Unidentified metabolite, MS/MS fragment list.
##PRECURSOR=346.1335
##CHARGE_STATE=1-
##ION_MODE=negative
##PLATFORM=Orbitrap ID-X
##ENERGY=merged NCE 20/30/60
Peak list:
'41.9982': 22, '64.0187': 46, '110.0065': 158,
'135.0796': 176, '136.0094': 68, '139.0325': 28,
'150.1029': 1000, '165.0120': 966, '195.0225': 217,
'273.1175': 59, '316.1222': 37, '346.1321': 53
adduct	[M-H]-
neutral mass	347.1416
precursor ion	C16H20N5O2S-
fragments	316.1222 C15H18N5OS-, 195.0225 C8H7N2O2S-, 165.0120 C7H5N2OS-, 150.1029 C8H12N3-, 136.0094 C6H4N2S-, 135.0796 C7H9N3-, 110.0065 C5H4NS-
neutral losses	CH2O (formaldehyde) to 316.1222
diagnostic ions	41.9982 = cyanate
formula	C16H21N5O2S
rdbe	9
groups	aniline nitrogen; urea; pyridine; thiazole
smiles	N(C)(C)c1nc(C)ccc1NC(=O)NCc1nc2c(s1)COCC2
